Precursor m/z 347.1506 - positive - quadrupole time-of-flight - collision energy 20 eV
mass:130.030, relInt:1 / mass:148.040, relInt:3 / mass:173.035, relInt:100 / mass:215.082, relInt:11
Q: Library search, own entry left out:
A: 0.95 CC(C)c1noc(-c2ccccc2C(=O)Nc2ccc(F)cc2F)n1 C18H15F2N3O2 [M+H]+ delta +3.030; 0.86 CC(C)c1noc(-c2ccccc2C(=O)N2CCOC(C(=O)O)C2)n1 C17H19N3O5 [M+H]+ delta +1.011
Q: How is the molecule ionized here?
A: [M+H]+
Q: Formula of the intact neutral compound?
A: C20H18N4O2
Q: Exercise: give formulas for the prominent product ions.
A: 215.082 C12H11N2O2+, 173.035 C9H5N2O2+
Q: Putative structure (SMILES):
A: c1cccc(C(=O)Nc2ccc(CC#N)cc2)c1-c1nc(C(C)C)no1
